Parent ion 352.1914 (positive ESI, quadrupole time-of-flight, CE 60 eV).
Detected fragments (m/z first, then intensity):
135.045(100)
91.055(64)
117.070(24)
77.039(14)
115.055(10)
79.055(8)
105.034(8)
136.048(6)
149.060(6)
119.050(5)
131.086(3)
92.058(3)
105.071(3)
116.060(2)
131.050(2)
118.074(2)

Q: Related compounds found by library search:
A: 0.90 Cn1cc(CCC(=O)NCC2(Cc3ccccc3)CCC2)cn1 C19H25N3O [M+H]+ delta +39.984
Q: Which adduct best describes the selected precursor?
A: [M+H]+
Q: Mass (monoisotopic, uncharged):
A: 351.1834
Q: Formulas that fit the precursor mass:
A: C22H25NO3 (+1.9 ppm), C17H25F4NO2 (+5.6 ppm), C12H26ClF4N5 (+8.1 ppm), C18H21N7O (+9.6 ppm), C12H29N7OS2 (-9.6 ppm); 37 CHNOPSFCl formulas within 10 ppm
Q: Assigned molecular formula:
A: C22H25NO3
Q: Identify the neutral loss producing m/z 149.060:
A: C13H17NO
Q: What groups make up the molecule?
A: amide; benzene ring; pyrrolidine
Q: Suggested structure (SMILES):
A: O=C(CCc1cccc2c1OCO2)N1CCCC1CCc1ccccc1
Q: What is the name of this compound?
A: 3-(1,3-dioxaindan-4-yl)-1-[2-(2-phenylethyl)pyrrolidin-1-yl]propan-1-one
